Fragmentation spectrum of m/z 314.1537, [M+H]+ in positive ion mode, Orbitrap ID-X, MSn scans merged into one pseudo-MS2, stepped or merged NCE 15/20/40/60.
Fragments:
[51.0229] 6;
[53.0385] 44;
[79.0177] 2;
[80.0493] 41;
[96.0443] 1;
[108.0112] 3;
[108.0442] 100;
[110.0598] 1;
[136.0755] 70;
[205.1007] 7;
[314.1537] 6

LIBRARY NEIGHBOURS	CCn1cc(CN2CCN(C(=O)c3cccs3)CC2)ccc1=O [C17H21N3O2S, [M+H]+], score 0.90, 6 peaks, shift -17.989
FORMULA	C14H23N3O3S
FRAGMENTS	136.0755 C8H10NO+, 108.0442 C6H6NO+, 80.0493 C5H6N+, 53.0385 C4H5+, 51.0229 C4H3+
RDBE	5
SMILES	CCOc1ccc(CN2CCN(S(=O)(=O)CC)CC2)cn1
NAME	1-(ETHANESULFONYL)-4-[(6-ETHOXYPYRIDIN-3-YL)METHYL]PIPERAZINE
